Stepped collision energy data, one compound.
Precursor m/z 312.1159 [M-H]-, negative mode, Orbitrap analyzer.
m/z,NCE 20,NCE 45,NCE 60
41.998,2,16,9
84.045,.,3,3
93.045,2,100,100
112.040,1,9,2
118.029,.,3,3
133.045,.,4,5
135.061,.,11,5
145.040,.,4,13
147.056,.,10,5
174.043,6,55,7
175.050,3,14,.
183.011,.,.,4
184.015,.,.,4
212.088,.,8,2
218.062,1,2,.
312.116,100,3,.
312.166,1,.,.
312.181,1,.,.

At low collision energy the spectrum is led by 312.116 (C17H15FN3O2-); at high energy, 93.045 (C5H5N2-) takes over.
Question: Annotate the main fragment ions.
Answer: 175.050 C9H7N2O2-; 174.043 C9H6N2O2-; 145.040 C8H5N2O-; 135.061 C9H8F-; 93.045 C5H5N2-; 41.998 CNO-
Question: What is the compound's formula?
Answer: C17H16FN3O2
Question: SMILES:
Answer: CN1C(=O)CC(C(=O)Nc2ccncc2)C1c1ccc(F)cc1
